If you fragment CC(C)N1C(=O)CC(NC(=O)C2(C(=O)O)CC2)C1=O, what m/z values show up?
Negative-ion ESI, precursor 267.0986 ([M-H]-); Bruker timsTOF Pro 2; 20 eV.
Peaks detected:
84.046/74.2 (C4H6NO-);110.061/3.5 (C6H8NO-);128.035/100.0 (C5H6NO3-);138.056/54.8 (C7H8NO2-);180.103/7.3 (C10H14NO2-);181.098/2.5 (C9H13N2O2-);223.109/78.6 (C11H15N2O3-);267.099/54.6 (C12H15N2O5-)
CCS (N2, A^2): 165.2
